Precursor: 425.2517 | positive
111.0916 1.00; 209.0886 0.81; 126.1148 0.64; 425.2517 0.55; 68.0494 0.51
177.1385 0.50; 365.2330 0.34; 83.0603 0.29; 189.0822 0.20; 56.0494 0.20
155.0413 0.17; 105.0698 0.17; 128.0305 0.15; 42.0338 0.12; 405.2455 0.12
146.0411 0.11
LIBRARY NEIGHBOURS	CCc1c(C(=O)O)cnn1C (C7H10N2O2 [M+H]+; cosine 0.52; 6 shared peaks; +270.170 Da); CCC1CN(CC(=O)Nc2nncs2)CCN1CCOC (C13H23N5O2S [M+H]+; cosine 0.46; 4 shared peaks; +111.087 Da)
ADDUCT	[M+H]+
NEUTRAL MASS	424.2450
FORMULA	C22H31F3N4O
SMILES	CC(C)N1CCN(CC#CCOC2CCN(c3ccc(C(F)(F)F)nc3)CC2)CC1
INSTRUMENT	Orbitrap ID-X, MSn scans merged into one pseudo-MS2
COLLISION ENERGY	stepped or merged NCE 20/30/40/60
